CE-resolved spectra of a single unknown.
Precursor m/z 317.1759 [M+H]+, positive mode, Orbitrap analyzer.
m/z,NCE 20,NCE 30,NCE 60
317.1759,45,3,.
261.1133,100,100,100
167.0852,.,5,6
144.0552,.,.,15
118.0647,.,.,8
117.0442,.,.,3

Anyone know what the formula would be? C20H20N4. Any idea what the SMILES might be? CCC(C)n1c(-c2ccc(C)cc2)nc2nc3ccccc3nc21.
